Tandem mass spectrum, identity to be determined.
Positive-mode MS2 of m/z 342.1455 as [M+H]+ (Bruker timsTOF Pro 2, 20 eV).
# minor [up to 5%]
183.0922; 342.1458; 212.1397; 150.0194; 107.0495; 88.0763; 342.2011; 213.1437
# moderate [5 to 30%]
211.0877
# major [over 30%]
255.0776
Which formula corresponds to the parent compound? C18H19N3O4. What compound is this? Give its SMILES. O=C(Nc1ccc(CN2CCOCC2)cc1)c1ccc(C(=O)O)nc1.
